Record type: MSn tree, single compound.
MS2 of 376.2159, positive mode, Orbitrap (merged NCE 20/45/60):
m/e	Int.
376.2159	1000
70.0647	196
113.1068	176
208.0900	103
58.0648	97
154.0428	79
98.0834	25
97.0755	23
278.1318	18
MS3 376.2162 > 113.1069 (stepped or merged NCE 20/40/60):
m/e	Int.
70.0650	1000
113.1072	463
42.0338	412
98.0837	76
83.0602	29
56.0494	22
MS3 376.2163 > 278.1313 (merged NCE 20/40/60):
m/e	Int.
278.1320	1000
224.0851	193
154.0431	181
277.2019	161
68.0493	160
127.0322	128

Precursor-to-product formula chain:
C19H30N5OS+ -(C13H17N3OS)-> C6H13N2+
C19H30N5OS+ -(C5H10N2)-> C14H20N3OS+
ADDUCT	[M+H]+
FORMULA	C19H29N5OS
SMILES	CN1CCN(CC#CCOC2CCN(c3nc(C4CC4)ns3)CC2)CC1
